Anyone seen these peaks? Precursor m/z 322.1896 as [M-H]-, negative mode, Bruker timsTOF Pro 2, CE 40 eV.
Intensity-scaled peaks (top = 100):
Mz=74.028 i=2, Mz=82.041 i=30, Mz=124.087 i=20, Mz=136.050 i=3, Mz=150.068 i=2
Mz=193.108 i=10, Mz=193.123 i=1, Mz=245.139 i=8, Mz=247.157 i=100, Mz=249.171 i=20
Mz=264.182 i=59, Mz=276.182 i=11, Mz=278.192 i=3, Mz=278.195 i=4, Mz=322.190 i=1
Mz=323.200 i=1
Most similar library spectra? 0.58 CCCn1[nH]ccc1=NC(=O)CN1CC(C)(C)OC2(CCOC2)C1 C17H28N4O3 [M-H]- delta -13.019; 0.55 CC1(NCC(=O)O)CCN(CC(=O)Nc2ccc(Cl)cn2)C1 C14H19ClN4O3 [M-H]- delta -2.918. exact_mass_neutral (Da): 323.1957. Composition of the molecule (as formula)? C15H25N5O3. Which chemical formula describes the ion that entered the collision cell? C15H24N5O3-. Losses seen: C2H5NO2 (glycine) to 247.157. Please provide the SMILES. CCCn1[nH]ccc1=NC(=O)CN1CCC(C)(NCC(=O)O)C1. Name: 2-[(3-methyl-1-{[(2-propyl-2,3-dihydro-1H-pyrazol-3-ylidene)carbamoyl]methyl}pyrrolidin-3-yl)amino]acetic acid.
